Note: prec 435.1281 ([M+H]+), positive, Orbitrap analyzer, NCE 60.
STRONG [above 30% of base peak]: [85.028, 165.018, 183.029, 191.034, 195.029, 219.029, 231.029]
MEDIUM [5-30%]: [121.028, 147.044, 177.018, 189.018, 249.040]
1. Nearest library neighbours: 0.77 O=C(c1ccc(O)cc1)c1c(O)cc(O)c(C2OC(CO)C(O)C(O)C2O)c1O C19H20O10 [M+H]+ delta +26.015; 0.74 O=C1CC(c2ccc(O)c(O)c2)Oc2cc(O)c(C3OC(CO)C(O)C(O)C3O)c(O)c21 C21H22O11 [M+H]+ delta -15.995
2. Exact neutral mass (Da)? 434.1213
3. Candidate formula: C21H22O10
4. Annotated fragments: 195.029 C9H7O5+; 191.034 C10H7O4+; 165.018 C8H5O4+
5. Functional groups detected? ketone; phenol; alcohol; benzene ring
6. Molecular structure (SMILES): O=C1CC(c2ccc(O)cc2)Oc2cc(O)c(C3OC(CO)C(O)C(O)C3O)c(O)c21
7. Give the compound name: Naringenin-6-C-glucoside
